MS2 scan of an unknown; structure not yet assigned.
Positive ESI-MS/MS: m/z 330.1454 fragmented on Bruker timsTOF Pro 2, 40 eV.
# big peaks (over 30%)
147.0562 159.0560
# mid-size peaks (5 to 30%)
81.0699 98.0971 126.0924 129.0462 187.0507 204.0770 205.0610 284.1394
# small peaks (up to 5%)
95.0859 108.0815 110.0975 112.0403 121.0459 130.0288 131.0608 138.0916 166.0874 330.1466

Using [M+H]+, the arithmetic 330.1454 - 1.0073 gives 329.1381 Da for M.
How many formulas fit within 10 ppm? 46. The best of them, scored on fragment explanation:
C17H19N3O4 +1.7 ppm, 99%
C11H20N7O3P +4.9 ppm, 99%
C16H22F2NO2P +7.6 ppm, 99%
Tie-break: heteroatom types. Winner C17H19N3O4 (+1.7 ppm, RDBE 10); runner-up C11H20N7O3P needs more element kinds.
Peak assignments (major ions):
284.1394 C16H18N3O2+, loss of formic acid (or H2O + CO) (CH2O2)
204.0770 C10H10N3O2+, loss of C7H10O2
187.0507 C10H7N2O2+, loss of C7H13NO2
159.0560 C9H7N2O+, loss of C8H13NO3
147.0562 C8H7N2O+, loss of C9H13NO3
Bond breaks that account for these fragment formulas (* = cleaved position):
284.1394 *C1(NC(=O)Cn2cnc3ccccc3c2=O)CCCCC1
204.0770 *NC(=O)Cn1cnc2ccccc2c1=O
187.0507 *C(=O)Cn1cnc2ccccc2c1=O
159.0560 *Cn1cnc2ccccc2c1=O
The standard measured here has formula C17H19N3O4 and structure c1cccc2ncn(CC(=O)NC3(C(=O)O)CCCCC3)c(=O)c12.
